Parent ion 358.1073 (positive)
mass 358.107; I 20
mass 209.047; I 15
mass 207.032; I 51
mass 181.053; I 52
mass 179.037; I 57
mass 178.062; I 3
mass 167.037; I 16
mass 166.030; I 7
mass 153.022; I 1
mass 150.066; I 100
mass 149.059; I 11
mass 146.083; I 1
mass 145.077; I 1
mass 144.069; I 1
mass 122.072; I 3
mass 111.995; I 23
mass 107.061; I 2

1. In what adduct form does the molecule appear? [M+H]+
2. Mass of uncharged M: 357.0993
3. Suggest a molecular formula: C17H16ClN5O2
4. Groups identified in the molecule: amide, pyridine, imidazole, aryl chloride
5. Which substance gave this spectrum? 6-{6-chloro-2-ethylimidazo[1,2-a]pyridine-3-carbonyl}-2H,3H,5H,6H,7H,8H-pyrido[4,3-c]pyridazin-3-one
6. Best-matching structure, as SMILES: CCc1nc2ccc(Cl)cn2c1C(=O)N1CCc2n[nH]c(=O)cc2C1
7. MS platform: Bruker timsTOF Pro 2
8. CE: 40 eV
9. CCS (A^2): 186.3
